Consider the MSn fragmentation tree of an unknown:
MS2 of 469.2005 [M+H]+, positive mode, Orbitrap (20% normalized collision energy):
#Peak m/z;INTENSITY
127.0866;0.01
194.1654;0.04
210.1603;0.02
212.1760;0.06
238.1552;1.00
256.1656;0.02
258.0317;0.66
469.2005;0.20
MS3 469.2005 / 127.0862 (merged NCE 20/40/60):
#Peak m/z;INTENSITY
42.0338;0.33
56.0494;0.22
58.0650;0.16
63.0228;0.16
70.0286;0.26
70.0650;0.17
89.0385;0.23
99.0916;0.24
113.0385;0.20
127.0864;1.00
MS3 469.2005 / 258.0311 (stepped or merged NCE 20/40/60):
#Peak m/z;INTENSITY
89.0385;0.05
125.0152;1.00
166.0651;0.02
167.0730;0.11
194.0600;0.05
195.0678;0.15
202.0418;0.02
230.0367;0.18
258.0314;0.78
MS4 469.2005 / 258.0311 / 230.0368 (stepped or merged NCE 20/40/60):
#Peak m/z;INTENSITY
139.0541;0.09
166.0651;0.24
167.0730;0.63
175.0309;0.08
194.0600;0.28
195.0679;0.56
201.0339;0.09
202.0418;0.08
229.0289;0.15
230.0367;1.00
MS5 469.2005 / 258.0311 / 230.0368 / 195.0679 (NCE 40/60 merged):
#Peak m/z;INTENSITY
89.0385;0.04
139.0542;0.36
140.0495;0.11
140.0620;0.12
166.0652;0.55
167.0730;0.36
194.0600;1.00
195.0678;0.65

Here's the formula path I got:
C25H30ClN4O3+, minus C19H19ClN2O2 gives C6H11N2O+
C25H30ClN4O3+, minus C11H21N3O gives C14H9ClNO2+, minus CO gives C13H9ClNO+, minus Cl gives C13H9NO+
Give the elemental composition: C25H29ClN4O3. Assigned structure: CN1CCN(C(=O)C2CCN(C(=O)c3cc4occc4n3Cc3ccc(Cl)cc3)CC2)CC1. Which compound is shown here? 1-(1-{4-[(4-CHLOROPHENYL)METHYL]-4H-FURO[3,2-B]PYRROLE-5-CARBONYL}PIPERIDINE-4-CARBONYL)-4-METHYLPIPERAZINE.
